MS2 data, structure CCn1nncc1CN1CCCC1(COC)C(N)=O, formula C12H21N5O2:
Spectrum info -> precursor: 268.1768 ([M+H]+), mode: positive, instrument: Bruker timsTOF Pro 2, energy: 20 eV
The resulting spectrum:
>30%: 114.0919	171.1133	268.1774
5-30%: 98.0721	139.0873
<5%: 110.0718	151.1240	223.1551
